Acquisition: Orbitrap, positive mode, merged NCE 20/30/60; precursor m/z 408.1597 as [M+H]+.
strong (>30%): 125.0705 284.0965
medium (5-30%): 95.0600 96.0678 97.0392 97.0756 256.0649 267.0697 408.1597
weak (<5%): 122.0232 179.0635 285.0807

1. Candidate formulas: C10H25ClF2N9O2P (-0.3 ppm), C20H21N7OS (-1.0 ppm), C16H23F6NO4 (-1.7 ppm), C15H29F3NO4PS (+4.2 ppm); 69 CHNOPSFCl formulas within 5 ppm
2. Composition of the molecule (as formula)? C20H21N7OS
3. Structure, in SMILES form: Cn1cc(C(CO)Nc2nc(-c3cnccn3)nc3sc4c(c23)CCCC4)cn1
